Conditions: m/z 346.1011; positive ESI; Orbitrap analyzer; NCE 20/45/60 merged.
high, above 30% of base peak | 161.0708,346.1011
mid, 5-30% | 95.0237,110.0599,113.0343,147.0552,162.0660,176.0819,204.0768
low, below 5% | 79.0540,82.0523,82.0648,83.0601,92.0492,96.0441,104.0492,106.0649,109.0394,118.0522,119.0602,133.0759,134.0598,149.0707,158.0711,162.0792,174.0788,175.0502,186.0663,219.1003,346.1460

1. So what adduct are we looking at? [M+H]+
2. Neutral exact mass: 345.0947
3. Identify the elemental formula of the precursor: C17H17FN3O2S+
4. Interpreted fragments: 204.0768 C10H10N3O2+; 161.0708 C9H9N2O+; 147.0552 C8H7N2O+
5. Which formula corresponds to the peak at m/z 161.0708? C9H9N2O+
6. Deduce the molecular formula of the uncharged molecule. C17H16FN3O2S
7. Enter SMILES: O=C(CSc1ccc(F)cc1)NCc1ccc(-c2ccnn2C)o1
